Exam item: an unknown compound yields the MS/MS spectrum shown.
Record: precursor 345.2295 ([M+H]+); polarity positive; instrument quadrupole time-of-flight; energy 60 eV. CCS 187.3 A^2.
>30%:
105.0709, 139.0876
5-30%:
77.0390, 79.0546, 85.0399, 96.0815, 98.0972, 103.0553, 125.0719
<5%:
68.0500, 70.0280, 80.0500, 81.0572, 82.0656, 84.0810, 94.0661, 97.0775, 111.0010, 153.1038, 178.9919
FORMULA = C19H28N4O2
SMILES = C1(=O)NCCN1C1CCN(CC(=O)N(C)C(C)c2ccccc2)CC1
